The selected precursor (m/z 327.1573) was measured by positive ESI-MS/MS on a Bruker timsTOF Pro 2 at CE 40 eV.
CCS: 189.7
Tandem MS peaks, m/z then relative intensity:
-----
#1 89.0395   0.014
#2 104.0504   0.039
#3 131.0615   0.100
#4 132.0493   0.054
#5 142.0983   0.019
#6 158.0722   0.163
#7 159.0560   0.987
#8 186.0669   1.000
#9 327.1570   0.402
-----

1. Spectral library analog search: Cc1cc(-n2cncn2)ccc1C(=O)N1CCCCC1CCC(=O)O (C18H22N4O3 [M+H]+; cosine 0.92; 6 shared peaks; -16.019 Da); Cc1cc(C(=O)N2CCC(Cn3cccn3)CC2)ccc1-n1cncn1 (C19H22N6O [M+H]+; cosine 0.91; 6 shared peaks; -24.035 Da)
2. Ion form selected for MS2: [M+H]+
3. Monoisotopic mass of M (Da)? 326.1491
4. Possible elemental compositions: C13H27FN2O2S2 (+0.7 ppm), C16H18N6O2 (+2.8 ppm), C11H18F4N6O (+6.7 ppm), C17H27O2PS (+9.5 ppm); 47 CHNOPSFCl formulas within 10 ppm
5. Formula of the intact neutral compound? C16H18N6O2
6. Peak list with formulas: 186.0669 C10H8N3O+, 158.0722 C9H8N3+, 104.0504 C7H6N+
7. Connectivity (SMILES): Cc1cc(-n2cncn2)ccc1C(=O)N1CCN2C(=O)NCC2C1
